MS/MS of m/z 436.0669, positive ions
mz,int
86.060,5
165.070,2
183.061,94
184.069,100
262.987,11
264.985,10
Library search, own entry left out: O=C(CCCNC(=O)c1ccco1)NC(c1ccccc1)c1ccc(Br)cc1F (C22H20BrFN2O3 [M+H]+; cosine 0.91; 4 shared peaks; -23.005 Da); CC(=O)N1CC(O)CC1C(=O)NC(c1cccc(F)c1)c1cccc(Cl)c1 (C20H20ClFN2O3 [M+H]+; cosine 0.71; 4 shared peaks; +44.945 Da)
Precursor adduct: [M+H]+
Monoisotopic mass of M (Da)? 435.0594
Determine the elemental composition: C19H19BrFN3O3
Main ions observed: 262.987 C13H9BrF+, 184.069 C13H9F+, 183.061 C13H8F+, 86.060 C4H8NO+
Calc. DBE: 11
What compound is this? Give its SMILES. C(N)(=O)C1CN(C(=O)NC(c2ccccc2)c2ccc(Br)cc2F)CCO1
Chemical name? N4-[(4-bromo-2-fluorophenyl)(phenyl)methyl]morpholine-2,4-dicarboxamide
Which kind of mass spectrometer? Bruker timsTOF Pro 2
Energy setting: 60 eV
Collision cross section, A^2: 192.8
